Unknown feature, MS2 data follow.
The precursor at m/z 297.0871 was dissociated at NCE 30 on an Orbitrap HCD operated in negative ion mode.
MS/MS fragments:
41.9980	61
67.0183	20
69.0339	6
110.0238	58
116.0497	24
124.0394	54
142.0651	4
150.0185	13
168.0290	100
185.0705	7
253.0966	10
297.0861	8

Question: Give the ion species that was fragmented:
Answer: [M-H]-
Question: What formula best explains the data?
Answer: C16H14N2O4
Question: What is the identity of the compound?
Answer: 2-[(Furan-2-carbonyl)-amino]-3-(1H-indol-3-yl)-propionic acid
Question: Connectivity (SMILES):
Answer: O=C(NC(Cc1c[nH]c2ccccc12)C(=O)O)c1ccco1
